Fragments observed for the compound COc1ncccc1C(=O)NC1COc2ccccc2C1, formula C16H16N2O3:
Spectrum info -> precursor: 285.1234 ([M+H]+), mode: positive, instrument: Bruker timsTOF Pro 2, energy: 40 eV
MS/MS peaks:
TALL [above 30% of base peak] | 136.0395 [C7H6NO2+], 105.0700 [C8H9+]
MEDIUM [5-30%] | 133.0651 [C9H9O+], 122.0239 [C6H4NO2+], 108.0445 [C6H6NO+], 106.0290 [C6H4NO+], 103.0544 [C8H7+], 80.0500 [C5H6N+], 79.0549 [C6H7+], 78.0344 [C5H4N+], 77.0394 [C6H5+]
SHORT [below 5%] | 121.0396 [C6H5N2O+], 119.0858 [C9H11+], 107.0492 [C7H7O+], 94.0290 [C5H4NO+], 91.0545 [C7H7+]
